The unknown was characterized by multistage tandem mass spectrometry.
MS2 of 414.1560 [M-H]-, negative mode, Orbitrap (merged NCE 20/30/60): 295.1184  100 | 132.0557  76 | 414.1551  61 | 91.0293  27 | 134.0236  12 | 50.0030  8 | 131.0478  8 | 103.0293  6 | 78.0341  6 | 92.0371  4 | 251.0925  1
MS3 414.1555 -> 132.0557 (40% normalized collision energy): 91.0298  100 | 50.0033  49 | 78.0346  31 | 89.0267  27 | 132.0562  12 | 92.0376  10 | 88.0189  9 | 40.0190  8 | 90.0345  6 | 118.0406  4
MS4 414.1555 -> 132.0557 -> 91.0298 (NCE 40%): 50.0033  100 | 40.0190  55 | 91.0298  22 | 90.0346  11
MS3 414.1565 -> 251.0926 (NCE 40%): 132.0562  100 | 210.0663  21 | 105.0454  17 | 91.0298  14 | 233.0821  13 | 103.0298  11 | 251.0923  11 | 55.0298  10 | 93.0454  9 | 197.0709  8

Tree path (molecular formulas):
C23H20N5O3- -(C16H14N2O3)-> C7H6N3- -(C2H3N)-> C5H3N2-
C23H20N5O3- -(C9H9NO2)-> C14H11N4O-
{"formula": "C23H21N5O3", "smiles": "c1c(C(=O)Nc2ccccc2)ccc2nnc(CC(=O)Nc3ccc(OCC)cc3)n12", "name": "3-{[(4-ETHOXYPHENYL)CARBAMOYL]METHYL}-N-PHENYL-[1,2,4]TRIAZOLO[4,3-A]PYRIDINE-6-CARBOXAMIDE"}
